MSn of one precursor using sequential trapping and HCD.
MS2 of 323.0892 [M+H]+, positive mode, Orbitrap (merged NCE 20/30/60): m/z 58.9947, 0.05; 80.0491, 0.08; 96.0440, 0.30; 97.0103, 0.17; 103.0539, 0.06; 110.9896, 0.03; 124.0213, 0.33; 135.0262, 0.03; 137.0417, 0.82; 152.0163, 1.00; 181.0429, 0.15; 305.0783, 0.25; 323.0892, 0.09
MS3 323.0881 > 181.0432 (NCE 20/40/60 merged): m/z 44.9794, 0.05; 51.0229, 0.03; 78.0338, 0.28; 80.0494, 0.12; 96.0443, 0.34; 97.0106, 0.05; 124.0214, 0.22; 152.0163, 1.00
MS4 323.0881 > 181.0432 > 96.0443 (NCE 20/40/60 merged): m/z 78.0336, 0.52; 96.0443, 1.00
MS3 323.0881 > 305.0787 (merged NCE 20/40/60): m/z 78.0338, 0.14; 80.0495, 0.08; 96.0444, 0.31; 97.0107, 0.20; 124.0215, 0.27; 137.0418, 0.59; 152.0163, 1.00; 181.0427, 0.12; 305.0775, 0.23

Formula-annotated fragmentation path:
C15H19N2O2S2+ -(C7H10OS)-> C8H9N2OS+ -(C3H3NS)-> C5H6NO+
C15H19N2O2S2+ -(H2O)-> C15H17N2OS2+
FORMULA: C15H18N2O2S2
SMILES: CSc1ncccc1C(=O)NCC(C)(O)Cc1ccsc1
